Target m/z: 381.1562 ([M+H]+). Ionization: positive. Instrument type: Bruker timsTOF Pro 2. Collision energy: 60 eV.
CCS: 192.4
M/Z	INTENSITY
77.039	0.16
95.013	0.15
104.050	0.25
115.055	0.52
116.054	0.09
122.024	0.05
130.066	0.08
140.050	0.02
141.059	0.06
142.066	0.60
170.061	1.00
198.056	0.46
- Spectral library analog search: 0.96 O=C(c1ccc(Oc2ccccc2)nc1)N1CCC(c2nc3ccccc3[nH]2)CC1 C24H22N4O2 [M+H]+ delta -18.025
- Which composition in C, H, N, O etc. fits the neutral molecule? C20H20N4O4
- Formula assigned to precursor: C20H21N4O4+
- Key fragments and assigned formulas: 198.056 C12H8NO2+, 170.061 C11H8NO+, 142.066 C10H8N+
- Going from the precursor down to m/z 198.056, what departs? C8H13N3O2
- Proposed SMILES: COC1CC(c2nnc(C)o2)N(C(=O)c2ccc(Oc3ccccc3)nc2)C1
